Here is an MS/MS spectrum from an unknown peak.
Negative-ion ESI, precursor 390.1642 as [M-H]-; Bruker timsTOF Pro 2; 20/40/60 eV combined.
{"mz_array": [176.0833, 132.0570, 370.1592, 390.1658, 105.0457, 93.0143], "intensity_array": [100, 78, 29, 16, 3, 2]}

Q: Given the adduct [M-H]-, what is the neutral mass? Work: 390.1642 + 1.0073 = 391.1715 Da.
98 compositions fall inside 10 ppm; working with C20H23F2N3O3 (+1.9 ppm; RDBE 10).
Assign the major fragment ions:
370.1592 C20H21FN3O3-, loss of hydrogen fluoride (FH)
176.0833 C9H10N3O-, loss of C11H12F2O2
132.0570 C7H6N3-, loss of C13H16F2O3
105.0457 C6H5N2-, loss of C14H17F2NO3
Name: rac-(5R,7S)-N-[4-(2,4-difluorophenyl)oxan-4-yl]-5,7-dimethyl-1H,4H,5H,7H-pyrano[3,4-c]pyrazole-3-carboxamide; Formula: C20H23F2N3O3; SMILES: CC1Cc2c(C(=O)NC3(c4ccc(F)cc4F)CCOCC3)n[nH]c2C(C)O1
